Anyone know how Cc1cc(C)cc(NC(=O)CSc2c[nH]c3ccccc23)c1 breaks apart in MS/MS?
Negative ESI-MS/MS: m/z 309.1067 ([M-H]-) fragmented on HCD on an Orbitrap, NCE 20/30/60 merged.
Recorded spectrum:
mz 116.0500 intens 40 (C8H6N-)
mz 147.0141 intens 100 (C8H5NS-)
mz 160.0218 intens 10 (C9H6NS-)
mz 162.0375 intens 11 (C9H8NS-)
mz 188.0167 intens 13 (C10H6NOS-)
mz 247.1227 intens 3
mz 275.1180 intens 13
mz 309.1058 intens 47 (C18H17N2OS-)
